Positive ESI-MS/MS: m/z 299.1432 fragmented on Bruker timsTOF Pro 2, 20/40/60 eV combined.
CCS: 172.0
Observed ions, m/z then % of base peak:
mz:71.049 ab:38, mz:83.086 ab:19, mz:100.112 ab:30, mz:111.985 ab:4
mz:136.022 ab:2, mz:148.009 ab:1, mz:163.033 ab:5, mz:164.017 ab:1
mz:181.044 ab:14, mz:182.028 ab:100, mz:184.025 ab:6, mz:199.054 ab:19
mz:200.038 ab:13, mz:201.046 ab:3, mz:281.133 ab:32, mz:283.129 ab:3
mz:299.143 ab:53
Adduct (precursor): [M+H]+. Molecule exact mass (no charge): 298.1351. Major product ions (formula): 281.133 C14H21N2O2S+; 182.028 C8H8NO2S+; 71.049 C4H7O+. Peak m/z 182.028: C8H8NO2S+. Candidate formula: C14H22N2O3S. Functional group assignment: amide, alcohol, thiazole. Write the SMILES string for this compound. CC(C)CC(CO)NC(=O)c1csc(C2CCCO2)n1.
